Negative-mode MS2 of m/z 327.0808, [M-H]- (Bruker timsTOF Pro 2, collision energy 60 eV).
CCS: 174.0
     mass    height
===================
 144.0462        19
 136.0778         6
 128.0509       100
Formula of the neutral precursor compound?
C17H16N2O3S
Annotation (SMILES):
Cc1ccc(NS(=O)(=O)c2cccc3ncccc23)c(C)c1O
